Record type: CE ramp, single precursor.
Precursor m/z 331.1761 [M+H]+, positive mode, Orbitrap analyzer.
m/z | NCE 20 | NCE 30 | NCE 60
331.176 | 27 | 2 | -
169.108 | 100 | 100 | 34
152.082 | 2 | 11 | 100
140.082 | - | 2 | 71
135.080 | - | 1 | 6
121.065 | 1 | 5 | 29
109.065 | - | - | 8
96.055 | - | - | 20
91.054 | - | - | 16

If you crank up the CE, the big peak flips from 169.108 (C7H13N4O+) to 152.082 (C7H10N3O+).
{"fragments": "169.108 C7H13N4O+; 152.082 C7H10N3O+; 140.082 C6H10N3O+; 121.065 C8H9O+; 96.055 C4H6N3+; 91.054 C7H7+", "formula": "C17H22N4O3", "smiles": "COc1ccccc1CCC(=O)NCc1nnc2n1CCOCC2"}
